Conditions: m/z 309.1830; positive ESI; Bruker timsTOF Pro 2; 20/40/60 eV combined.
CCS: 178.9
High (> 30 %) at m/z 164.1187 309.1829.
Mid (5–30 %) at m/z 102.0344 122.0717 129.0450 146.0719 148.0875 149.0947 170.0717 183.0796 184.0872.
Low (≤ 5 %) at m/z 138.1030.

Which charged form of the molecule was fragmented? [M+H]+
What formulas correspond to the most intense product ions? 184.0872 C11H10N3+; 164.1187 C9H14N3+; 129.0450 C8H5N2+
Formula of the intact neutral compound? C17H20N6
How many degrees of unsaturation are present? 11
Which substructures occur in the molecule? aniline nitrogen, benzene ring
Give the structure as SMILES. CC(C)c1nc2n(n1)CC(Nc1cnc3ccccc3n1)CC2
